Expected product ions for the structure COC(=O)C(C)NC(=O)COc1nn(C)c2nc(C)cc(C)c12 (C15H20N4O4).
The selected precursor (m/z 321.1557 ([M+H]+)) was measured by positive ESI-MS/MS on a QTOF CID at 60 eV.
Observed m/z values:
major at m/z 106.065	107.073	163.075.
moderate at m/z 79.055	120.056	121.089	134.069	178.098 [C9H12N3O+].
